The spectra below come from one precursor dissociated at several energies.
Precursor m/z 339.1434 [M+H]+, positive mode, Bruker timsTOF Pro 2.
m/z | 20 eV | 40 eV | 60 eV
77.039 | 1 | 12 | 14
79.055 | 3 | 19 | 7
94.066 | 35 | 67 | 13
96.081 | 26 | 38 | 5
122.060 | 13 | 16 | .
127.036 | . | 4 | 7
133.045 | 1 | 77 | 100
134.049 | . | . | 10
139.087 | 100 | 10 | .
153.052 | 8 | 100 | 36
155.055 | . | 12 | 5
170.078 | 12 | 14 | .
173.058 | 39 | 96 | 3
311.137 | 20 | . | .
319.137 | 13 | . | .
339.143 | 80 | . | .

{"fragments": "319.137 C16H17F2N4O+; 173.058 C9H8F3+; 170.078 C9H10F2N+; 153.052 C9H7F2+; 133.045 C9H6F+; 96.081 C6H10N+; 94.066 C6H8N+; 77.039 C6H5+", "formula": "C16H17F3N4O", "smiles": "CC(NC(=O)C1CCc2[nH]nnc2C1)c1ccc(C(F)(F)F)cc1", "name": "N-[(1R)-1-[4-(trifluoromethyl)phenyl]ethyl]-4,5,6,7-tetrahydro-1H-1,2,3-benzotriazole-5-carboxamide"}
